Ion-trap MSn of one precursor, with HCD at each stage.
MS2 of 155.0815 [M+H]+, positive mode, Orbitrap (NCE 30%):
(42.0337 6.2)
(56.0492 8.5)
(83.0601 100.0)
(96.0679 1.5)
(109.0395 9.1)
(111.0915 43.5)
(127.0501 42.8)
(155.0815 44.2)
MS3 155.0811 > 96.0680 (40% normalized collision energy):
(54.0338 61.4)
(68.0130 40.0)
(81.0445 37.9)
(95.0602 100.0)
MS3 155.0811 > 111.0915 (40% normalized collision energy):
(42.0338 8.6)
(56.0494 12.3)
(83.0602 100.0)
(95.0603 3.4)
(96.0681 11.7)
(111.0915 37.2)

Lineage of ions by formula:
C7H11N2O2+ -(C2H3O2)-> C5H8N2+
C7H11N2O2+ -(CO2)-> C6H11N2+
Question: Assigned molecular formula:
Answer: C7H10N2O2
Question: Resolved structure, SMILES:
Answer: CCn1cc(C(=O)O)c(C)n1
